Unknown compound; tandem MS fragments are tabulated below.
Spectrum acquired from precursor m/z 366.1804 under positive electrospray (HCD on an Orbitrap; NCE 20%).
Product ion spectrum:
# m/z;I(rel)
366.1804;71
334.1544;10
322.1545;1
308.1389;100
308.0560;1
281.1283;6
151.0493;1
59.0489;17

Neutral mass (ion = [M+H]+): 366.1804 - 1.0073 = 365.1731 Da.
My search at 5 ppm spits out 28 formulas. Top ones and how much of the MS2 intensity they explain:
C16H24ClN7O +0.1 ppm, 100%
C15H24N7O2P +0.6 ppm, 100%
C11H21F2N9O3 -1.1 ppm, 100%
C21H23N3O3 -2.2 ppm, 100%
Parsimony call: C21H23N3O3 (-2.2 ppm, RDBE 12) beats C16H24ClN7O, which covers the fragments equally but needs more heteroatom kinds.
Explaining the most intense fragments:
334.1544 C20H20N3O2+, loss of methanol (CH4O)
308.1389 C18H18N3O2+, loss of C3H6O
281.1283 C17H17N2O2+, loss of C4H7NO
59.0489 C3H7O+, loss of C18H17N3O2
Observed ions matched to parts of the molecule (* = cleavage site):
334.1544 *CCOc1cc(C(=O)N2CCC(C#N)(c3ccccc3)CC2)ccn1
308.1389 *Oc1cc(C(=O)N2CCC(C#N)(c3ccccc3)CC2)ccn1
281.1283 *Oc1cc(C(=O)N2CCC(*)(c3ccccc3)CC2)ccn1
59.0489 *CCOC
Result: 1-[2-(2-methoxyethoxy)pyridine-4-carbonyl]-4-phenylpiperidine-4-carbonitrile | C21H23N3O3 | COCCOc1cc(C(=O)N2CCC(C#N)(c3ccccc3)CC2)ccn1
